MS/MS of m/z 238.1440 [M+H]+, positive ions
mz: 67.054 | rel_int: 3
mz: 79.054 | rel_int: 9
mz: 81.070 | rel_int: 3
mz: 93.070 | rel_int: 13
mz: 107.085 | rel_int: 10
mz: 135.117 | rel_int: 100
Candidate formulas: C13H19NO3 (+1.0 ppm), C11H21F2NS (+1.9 ppm), C6H19N7OS (-1.9 ppm), C10H20FNO4 (-3.8 ppm); 5 CHNOPSFCl formulas within 5 ppm. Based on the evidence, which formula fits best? C13H19NO3. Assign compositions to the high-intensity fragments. 135.117 C10H15+; 107.085 C8H11+; 93.070 C7H9+. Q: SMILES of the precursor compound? O=C(O)CNC(=O)C12CC3CC(CC(C3)C1)C2. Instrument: Orbitrap ID-X. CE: NCE 60%.
